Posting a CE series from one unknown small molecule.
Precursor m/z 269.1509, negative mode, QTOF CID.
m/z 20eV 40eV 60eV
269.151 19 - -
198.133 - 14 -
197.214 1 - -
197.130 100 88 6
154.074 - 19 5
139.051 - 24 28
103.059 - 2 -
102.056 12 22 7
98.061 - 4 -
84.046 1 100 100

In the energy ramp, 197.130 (C10H17N2O2-) starts as the base peak and 84.046 (C4H6NO-) ends as it.
Adduct: [M-H]-
Fragments: 197.130 C10H17N2O2-; 154.074 C7H10N2O2-; 139.051 C6H7N2O2-; 102.056 C4H8NO2-; 84.046 C4H6NO-
Formula: C13H22N2O4
Smiles: CC(C)C(C(=O)N(C)CCC(=O)O)N1CCCC1=O
